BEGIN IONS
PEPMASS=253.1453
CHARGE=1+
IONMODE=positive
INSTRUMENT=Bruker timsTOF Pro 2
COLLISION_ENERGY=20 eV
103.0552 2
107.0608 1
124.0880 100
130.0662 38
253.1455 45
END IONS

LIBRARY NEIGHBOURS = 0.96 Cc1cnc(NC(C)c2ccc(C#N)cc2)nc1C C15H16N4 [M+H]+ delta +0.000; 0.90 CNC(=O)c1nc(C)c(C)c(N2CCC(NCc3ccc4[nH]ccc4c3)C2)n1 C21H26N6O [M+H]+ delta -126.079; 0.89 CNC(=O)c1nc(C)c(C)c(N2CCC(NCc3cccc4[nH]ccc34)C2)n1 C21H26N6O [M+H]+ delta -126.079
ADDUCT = [M+H]+
FORMULA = C15H16N4
FRAGMENTS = 130.0662 C9H8N+, 124.0880 C6H10N3+
SMILES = c1cc(C(C)Nc2nc(C)cc(C)n2)ccc1C#N
